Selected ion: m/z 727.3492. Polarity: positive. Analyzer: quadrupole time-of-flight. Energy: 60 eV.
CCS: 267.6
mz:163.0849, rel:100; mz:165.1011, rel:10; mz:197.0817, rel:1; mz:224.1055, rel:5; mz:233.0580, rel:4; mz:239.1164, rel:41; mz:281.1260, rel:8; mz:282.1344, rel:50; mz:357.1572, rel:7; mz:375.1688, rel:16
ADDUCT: [2M+Na]+
FORMULA: C21H24N2O3
SMILES: c1(C(Oc2ccccc2)C(=O)N2CCC(CC(N)=O)CC2)ccccc1
